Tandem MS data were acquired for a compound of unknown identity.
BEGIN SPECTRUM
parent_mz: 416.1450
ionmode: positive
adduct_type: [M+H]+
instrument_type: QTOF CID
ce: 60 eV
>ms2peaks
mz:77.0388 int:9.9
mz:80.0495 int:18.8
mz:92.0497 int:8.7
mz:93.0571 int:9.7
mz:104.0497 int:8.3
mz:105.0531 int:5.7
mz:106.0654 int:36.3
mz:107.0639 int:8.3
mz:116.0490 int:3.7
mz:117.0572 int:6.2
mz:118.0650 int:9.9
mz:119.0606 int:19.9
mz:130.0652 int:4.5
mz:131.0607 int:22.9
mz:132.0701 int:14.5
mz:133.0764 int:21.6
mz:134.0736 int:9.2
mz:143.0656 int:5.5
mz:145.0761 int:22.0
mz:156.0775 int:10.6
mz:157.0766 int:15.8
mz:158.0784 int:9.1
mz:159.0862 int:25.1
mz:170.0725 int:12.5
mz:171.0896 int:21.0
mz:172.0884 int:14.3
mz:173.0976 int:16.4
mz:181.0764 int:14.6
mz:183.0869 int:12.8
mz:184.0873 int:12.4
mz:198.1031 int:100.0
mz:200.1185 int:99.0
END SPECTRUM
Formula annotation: C21H22FN3O3S
Canonical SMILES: CC(C)Oc1ccc(F)cc1S(=O)(=O)Nc1cc(C2CC2)nn1-c1ccccc1
Identify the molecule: N-(3-cyclopropyl-1-phenyl-1H-pyrazol-5-yl)-5-fluoro-2-(propan-2-yloxy)benzene-1-sulfonamide
